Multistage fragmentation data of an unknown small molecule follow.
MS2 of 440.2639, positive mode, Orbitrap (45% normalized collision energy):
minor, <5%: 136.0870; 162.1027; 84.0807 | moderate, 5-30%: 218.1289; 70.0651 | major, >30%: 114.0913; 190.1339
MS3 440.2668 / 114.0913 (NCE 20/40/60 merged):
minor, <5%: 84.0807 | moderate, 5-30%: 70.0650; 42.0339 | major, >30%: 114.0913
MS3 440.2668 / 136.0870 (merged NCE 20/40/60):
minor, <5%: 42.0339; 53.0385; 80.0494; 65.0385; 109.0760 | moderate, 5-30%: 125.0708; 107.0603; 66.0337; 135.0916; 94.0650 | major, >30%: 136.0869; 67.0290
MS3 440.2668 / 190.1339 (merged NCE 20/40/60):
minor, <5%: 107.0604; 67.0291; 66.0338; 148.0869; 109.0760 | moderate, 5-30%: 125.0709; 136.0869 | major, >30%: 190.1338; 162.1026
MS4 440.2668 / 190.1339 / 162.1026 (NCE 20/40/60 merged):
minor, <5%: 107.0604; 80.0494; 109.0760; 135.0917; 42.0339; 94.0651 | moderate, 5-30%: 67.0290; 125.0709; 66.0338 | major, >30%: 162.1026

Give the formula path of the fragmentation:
C24H34N5O3+, minus C18H22N4O2 gives C6H12NO+
C24H34N5O3+, minus C17H24N2O3 gives C7H10N3+
C24H34N5O3+, minus C13H18N2O3 gives C11H16N3+, minus C2H4 gives C9H12N3+
Which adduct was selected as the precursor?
[M+H]+
Which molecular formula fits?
C24H33N5O3
Inferred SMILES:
Cc1cc(C)nc(N2CCCC(C(=O)Nc3ccccc3OCCN3CCOCC3)C2)n1
Molecule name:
EiM08-38574
